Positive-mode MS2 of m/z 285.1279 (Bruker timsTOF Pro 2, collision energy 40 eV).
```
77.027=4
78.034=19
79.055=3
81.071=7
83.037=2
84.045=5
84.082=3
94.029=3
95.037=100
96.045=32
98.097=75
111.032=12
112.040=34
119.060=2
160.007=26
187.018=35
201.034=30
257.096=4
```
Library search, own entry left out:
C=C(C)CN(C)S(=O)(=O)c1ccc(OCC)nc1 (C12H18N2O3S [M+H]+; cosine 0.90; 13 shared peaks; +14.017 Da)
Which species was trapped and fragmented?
[M+H]+
Uncharged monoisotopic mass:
284.1195
Neutral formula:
C13H20N2O3S
Note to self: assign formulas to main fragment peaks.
201.034 C7H9N2O3S+; 160.007 C5H6NO3S+; 98.097 C6H12N+; 96.045 C5H6NO+; 95.037 C5H5NO+
Note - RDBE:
5
Substructures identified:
sulfonamide; pyridine
SMILES:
C=C(C)CN(CC)S(=O)(=O)c1ccc(OCC)nc1
